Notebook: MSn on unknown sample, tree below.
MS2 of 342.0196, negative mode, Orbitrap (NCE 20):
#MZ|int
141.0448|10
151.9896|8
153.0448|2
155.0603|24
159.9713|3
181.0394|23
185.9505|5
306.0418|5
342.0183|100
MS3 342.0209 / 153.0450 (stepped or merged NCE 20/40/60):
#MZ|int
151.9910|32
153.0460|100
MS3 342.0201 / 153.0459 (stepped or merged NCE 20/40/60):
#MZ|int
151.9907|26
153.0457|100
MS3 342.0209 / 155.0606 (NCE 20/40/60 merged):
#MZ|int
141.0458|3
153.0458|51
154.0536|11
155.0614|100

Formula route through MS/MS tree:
C17H10Cl2N3O-, minus C7H5Cl2NO gives C10H5N2-
C17H10Cl2N3O-, minus C7H5Cl2NO gives C10H5N2-
C17H10Cl2N3O-, minus C7H3Cl2NO gives C10H7N2-
Q: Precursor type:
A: [M-H]-
Q: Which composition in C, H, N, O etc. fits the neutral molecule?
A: C17H11Cl2N3O
Q: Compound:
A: 2-(3-cyano-1H-indol-1-yl)-N-(2,3-dichlorophenyl)acetamide
Q: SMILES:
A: N#Cc1cn(CC(=O)Nc2cccc(Cl)c2Cl)c2ccccc12
